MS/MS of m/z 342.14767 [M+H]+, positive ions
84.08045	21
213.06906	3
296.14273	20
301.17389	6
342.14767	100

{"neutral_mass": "341.1409", "formula": "C15H23N3O4S", "groups": "carboxylic acid, sulfonamide, piperidine, pyrazole", "smiles": "Cn1cc(S(=O)(=O)N2CCCCC2C(=O)O)c(C2CCCC2)n1", "instrument": "Orbitrap ID-X", "collision_energy": "15% (normalized)"}
